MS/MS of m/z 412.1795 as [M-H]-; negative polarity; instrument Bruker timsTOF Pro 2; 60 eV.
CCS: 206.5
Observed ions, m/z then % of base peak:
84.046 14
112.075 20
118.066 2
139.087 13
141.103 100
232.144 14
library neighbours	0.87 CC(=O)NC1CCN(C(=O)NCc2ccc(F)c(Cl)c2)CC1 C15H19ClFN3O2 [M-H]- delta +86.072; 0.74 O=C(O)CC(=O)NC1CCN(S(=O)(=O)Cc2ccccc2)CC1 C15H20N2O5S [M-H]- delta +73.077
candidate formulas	C23H28ClN3O2 (-0.6 ppm), C14H30ClFN7O2P (-0.8 ppm), C20H32Cl2F3N (+0.9 ppm), C13H28FN7O5S (+2.7 ppm), C13H31N7O4S2 (-2.7 ppm); 93 CHNOPSFCl formulas within 10 ppm
formula	C23H28ClN3O2
fragments	232.144 C13H18N3O-; 141.103 C7H13N2O-; 112.075 C6H10NO-
smiles	CC(=O)N1CCC(NC(=O)CN(c2ccccc2)C(C)c2ccc(Cl)cc2)CC1
